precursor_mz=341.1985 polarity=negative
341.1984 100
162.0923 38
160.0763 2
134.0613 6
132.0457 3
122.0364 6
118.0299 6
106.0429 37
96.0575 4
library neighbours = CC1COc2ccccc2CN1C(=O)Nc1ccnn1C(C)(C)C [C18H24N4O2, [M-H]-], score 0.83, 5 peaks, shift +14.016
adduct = [M-H]-
formula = C19H26N4O2
smiles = c1cc(O)cc(CN(C(=O)Nc2cc(C)nn2C(C)(C)C)C2CC2)c1
name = 3-(1-tert-butyl-3-methyl-1H-pyrazol-5-yl)-1-cyclopropyl-1-[(3-hydroxyphenyl)methyl]urea
instrument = Bruker timsTOF Pro 2
collision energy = stepped 20/40/60 eV
ccs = 188.2
